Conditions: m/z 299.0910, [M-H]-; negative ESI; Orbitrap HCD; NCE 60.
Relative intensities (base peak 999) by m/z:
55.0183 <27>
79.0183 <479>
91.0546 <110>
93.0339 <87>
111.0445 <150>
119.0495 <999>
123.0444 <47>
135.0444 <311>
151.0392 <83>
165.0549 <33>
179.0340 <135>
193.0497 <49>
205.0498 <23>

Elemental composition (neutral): C17H16O5. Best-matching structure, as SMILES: Cc1c(O)c(C)c2c(c1O)C(=O)CC(c1ccc(O)cc1)O2. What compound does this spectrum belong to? Farrerol. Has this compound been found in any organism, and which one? Rhododendron dauricum, Rhododendron farrerae, Bauhinia glauca, among others.
